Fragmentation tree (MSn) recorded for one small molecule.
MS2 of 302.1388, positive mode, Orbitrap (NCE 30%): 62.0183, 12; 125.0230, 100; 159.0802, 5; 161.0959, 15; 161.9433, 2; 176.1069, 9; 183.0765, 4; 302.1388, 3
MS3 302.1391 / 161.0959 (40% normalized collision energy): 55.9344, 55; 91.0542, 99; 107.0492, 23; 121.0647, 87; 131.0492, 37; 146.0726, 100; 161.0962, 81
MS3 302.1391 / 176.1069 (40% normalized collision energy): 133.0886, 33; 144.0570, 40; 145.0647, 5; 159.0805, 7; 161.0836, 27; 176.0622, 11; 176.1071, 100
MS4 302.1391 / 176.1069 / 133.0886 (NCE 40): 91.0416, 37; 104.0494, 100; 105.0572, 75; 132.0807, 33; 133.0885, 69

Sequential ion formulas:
C17H20NO4+, minus C6H7NO3 gives C11H13O+
C17H20NO4+, minus C6H6O3 gives C11H14NO+, minus C2H3O gives C9H11N+
Anyone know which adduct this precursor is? [M+H]+
Molecular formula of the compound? C17H19NO4
Tentative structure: COc1cccc(C2CCCN2Cc2cc(C(=O)O)co2)c1
